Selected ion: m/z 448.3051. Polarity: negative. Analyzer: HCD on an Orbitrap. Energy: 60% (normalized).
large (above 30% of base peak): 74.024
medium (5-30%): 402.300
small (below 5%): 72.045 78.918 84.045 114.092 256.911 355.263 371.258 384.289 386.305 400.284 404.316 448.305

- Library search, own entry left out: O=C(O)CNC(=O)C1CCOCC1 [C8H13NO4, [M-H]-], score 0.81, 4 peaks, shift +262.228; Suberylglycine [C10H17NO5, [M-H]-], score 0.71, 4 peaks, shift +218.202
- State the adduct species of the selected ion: [M-H]-
- Which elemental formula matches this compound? C26H43NO5
- Name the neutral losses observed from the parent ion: CH2O2 (formic acid (or H2O + CO)) to 402.300
- Unsaturation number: 6
- What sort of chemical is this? Steroids and steroid derivatives / Bile acids, alcohols and derivatives
- Identified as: Glycodeoxycholic acid
- Predicted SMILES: C1C(O)CCC2(C)C1CCC1C2CC(O)C2(C)C(C(C)CCC(=O)NCC(=O)O)CCC12
- What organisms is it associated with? Streptomyces nigra, Caenorhabditis elegans
